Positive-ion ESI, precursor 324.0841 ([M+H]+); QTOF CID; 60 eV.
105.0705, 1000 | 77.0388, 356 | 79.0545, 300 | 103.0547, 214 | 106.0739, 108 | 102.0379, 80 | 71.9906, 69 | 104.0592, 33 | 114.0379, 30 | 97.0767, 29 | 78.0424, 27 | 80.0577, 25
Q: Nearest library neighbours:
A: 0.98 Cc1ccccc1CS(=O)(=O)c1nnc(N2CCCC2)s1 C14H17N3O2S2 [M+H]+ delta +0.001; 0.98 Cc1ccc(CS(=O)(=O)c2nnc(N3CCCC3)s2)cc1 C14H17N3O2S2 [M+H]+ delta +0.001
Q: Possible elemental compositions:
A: C14H14F5NS (+0.3 ppm), C12H11F2N7S (+1.1 ppm), C14H17N3O2S2 (+1.9 ppm), C9H15F2N7S2 (-9.3 ppm); 68 CHNOPSFCl formulas within 10 ppm
Q: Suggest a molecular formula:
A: C14H17N3O2S2
Q: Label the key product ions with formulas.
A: 105.0705 C8H9+, 103.0547 C8H7+, 79.0545 C6H7+, 77.0388 C6H5+
Q: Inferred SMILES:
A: Cc1cccc(CS(=O)(=O)c2nnc(N3CCCC3)s2)c1
